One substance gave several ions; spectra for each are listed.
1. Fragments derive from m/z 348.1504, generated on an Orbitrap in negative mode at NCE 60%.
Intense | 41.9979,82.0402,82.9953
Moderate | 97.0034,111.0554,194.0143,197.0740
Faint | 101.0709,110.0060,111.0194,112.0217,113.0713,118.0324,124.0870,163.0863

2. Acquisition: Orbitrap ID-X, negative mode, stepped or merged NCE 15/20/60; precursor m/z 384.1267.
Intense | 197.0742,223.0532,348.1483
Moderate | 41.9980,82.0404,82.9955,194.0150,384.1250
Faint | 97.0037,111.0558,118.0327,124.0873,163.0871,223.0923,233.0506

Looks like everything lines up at 349.1577 from 348.1504 as [M-H]-, 349.1573 from 384.1267 as [M+Cl]- neutral.
{"formula": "C16H23N5O2S", "fragments": "from the [M+Cl]- precursor, 348.1483 C16H22N5O2S-; 111.0558 C5H7N2O-; 82.9955 C4H3S-; 82.0404 C3H4N3-; 41.9980 CNO-", "smiles": "CCCn1nccc1NC(=O)NC(CC)C(=O)NCc1cccs1"}
